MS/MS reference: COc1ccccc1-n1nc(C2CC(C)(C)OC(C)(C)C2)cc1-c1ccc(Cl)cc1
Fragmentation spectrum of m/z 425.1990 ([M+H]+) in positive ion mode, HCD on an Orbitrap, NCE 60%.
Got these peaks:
high [>30%] | 94.0649 / 95.0727 / 193.0886 / 244.0519 / 257.0608 / 335.0961 / 351.1266
